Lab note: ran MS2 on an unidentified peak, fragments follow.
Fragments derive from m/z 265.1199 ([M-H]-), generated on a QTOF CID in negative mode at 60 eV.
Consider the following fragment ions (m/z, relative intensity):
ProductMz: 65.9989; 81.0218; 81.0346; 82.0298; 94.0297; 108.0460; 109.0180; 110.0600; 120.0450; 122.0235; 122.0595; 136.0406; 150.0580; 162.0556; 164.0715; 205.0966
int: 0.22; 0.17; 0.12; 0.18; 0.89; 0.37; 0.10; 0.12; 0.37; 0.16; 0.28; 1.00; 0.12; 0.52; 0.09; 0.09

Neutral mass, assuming [M-H]-: 265.1199 + 1.0073 = 266.1272 Da.
17 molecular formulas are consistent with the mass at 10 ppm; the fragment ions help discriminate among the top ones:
C13H18N2O4 +2.0 ppm, 97%
C14H14N6 -3.1 ppm, 44%
C7H19N6O3P +5.8 ppm, 72%
C11H15FN6O -7.4 ppm, 77%
C13H19ClN4 -9.9 ppm, 57%
Discriminating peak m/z 109.0180: C13H18N2O4 explains as C5H3NO2-; C11H15FN6O has no candidate.
C13H18N2O4 accounts for the largest share of fragment intensity and is selected (+2.0 ppm, RDBE 6).
Observed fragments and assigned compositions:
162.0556 C9H8NO2-, loss of C4H9NO2
136.0406 C7H6NO2-, loss of C6H11NO2
122.0595 C7H8NO-, loss of C6H9NO3
120.0450 C7H6NO-, loss of C6H11NO3
108.0460 C6H6NO-, loss of C7H11NO3
94.0297 C5H4NO-, loss of C8H13NO3
82.0298 C4H4NO-, loss of C9H13NO3
Portions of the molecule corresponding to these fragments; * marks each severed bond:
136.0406 *C(=O)c1c(CC)noc1C
108.0460 *c1c(CC)noc1C
82.0298 *c1noc(C)c1*
With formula C13H18N2O4, the structure that explains the spectrum is CCc1noc(C)c1C(=O)N1CCC(C(=O)O)CC1.
